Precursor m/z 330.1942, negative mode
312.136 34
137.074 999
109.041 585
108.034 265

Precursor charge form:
[M-H]-
Candidate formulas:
C17H25N5O2 (+2.0 ppm), C12H26ClN9 (+4.5 ppm), C14H29N5O2S (-8.2 ppm), C14H26F5N3 (-9.7 ppm); 16 CHNOPSFCl formulas within 10 ppm
Composition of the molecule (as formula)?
C17H25N5O2
Fragmentation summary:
109.041 C5H5N2O-
Which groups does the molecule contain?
urea, pyridine, pyrazole
Give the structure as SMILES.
C(=O)(Nc1cccnc1OCC)NC(C)Cc1c(C)nn(C)c1C
Instrument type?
Bruker timsTOF Pro 2
Which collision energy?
20 eV
Collision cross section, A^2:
185.1
